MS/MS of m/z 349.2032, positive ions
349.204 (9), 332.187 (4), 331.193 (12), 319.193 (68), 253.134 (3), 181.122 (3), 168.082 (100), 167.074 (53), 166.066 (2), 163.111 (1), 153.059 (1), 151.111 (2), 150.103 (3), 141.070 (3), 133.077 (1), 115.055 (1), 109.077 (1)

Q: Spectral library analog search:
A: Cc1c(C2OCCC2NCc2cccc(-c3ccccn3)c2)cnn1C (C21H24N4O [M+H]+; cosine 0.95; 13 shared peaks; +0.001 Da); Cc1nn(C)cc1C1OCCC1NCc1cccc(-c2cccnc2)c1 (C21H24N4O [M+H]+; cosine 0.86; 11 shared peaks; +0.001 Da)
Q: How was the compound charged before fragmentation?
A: [M+H]+
Q: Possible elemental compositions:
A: C18H33FOS2 (+0.7 ppm), C13H26ClFN8 (+1.8 ppm), C21H24N4O (+2.6 ppm), C10H26F2N6O5 (+7.6 ppm); 32 CHNOPSFCl formulas within 10 ppm
Q: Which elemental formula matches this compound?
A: C21H24N4O
Q: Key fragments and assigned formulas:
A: 331.193 C21H23N4+, 319.193 C20H23N4+, 253.134 C16H17N2O+, 168.082 C12H10N+, 167.074 C12H9N+
Q: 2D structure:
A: Cc1nn(C)cc1C1OCCC1NCc1cccc(-c2ccccn2)c1
Q: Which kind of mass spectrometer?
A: Bruker timsTOF Pro 2
Q: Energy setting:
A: 20/40/60 eV combined
Q: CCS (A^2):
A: 176.7
